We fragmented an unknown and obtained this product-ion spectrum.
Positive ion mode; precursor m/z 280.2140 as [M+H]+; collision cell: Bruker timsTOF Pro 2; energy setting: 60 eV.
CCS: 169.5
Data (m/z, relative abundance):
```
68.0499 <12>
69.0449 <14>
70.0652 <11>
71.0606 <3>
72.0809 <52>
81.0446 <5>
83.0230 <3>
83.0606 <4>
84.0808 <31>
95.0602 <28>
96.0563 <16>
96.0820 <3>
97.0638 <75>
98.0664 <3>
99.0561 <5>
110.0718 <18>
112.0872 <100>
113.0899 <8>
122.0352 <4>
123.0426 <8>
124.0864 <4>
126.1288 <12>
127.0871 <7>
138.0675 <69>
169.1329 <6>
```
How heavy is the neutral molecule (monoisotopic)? 279.2059
Any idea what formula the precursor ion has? C14H26N5O+
Main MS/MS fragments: 138.0675 C6H8N3O+, 126.1288 C8H16N+, 112.0872 C5H10N3+, 110.0718 C5H8N3+, 96.0563 C4H6N3+, 95.0602 C5H7N2+, 84.0808 C5H10N+, 72.0809 C4H10N+
Give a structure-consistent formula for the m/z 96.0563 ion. C4H6N3+
Mass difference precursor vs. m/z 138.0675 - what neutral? C8H18N2
Which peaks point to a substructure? 70.0652 = pyrrolinium (proline/pyrrolidine immonium)
Best-fit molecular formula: C14H25N5O
Degrees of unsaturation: 5
Anyone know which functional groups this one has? tertiary amine, urea, pyrrolidine, pyrazole
Please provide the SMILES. CCC(CNC(=O)Nc1cc(C)nn1C)N1CCCC1
